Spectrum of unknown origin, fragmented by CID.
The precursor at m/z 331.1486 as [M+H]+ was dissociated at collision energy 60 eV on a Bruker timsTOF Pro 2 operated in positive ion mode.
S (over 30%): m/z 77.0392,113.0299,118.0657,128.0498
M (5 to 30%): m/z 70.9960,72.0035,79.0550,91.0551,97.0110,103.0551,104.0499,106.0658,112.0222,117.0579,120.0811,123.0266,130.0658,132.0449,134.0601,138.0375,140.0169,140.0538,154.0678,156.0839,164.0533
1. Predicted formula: C18H22N2O2S
2. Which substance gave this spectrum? {1-[2-methyl-4-(2-methylpropyl)-1,3-thiazole-5-carbonyl]-2,3-dihydro-1H-indol-3-yl}methanol
3. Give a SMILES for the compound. Cc1nc(CC(C)C)c(C(=O)N2CC(CO)c3ccccc32)s1
